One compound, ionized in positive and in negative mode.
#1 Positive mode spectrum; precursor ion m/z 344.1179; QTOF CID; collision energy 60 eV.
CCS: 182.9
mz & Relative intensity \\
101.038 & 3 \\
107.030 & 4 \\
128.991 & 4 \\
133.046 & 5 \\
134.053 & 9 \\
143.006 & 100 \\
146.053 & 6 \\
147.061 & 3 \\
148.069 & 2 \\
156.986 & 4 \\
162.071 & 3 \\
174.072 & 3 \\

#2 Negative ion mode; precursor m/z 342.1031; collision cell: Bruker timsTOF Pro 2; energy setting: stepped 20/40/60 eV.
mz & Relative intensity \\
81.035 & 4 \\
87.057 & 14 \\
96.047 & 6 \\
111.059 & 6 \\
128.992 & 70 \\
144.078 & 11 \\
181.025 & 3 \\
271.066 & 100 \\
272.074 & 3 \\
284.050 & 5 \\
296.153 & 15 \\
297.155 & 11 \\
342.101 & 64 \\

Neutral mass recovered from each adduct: 343.1106 from 344.1179 as [M+H]+, 343.1104 from 342.1031 as [M-H]-.
Question: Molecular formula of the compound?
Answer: C15H19ClFN3O3
Question: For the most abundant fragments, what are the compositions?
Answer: from the [M+H]+ precursor, 156.986 C7H3ClFO+, 143.006 C7H5ClF+, 134.053 C9H7F+, 133.046 C9H6F+, 107.030 C7H4F+
Question: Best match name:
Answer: 1-(2-{[2-(4-chloro-3-fluorophenyl)oxolan-3-yl]amino}acetyl)-3-ethylurea
Question: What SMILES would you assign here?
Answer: CCNC(=O)NC(=O)CNC1CCOC1c1ccc(Cl)c(F)c1
